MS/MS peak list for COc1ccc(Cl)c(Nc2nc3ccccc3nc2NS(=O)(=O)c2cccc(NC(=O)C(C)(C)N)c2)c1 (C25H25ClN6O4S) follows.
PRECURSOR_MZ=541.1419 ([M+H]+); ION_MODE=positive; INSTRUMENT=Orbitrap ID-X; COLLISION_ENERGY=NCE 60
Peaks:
strong (>30%): 58.0652 [C3H8N+] 265.1087 [C15H13N4O+]
medium (5-30%): 249.0775 [C14H9N4O+] 250.0852 264.1010
weak (<5%): 221.0827
